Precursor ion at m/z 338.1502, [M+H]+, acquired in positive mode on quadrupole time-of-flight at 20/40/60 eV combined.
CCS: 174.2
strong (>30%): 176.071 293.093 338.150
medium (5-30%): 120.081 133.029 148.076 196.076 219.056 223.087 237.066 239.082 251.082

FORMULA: C19H19N3O3
NEUTRAL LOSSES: C2H7N (dimethylamine or ethylamine) to 293.093
GROUPS: amide, lactam, benzene ring
SMILES: C1(=O)CCc2ccc(NC(=O)c3cccc(C(=O)N(C)C)c3)cc2N1
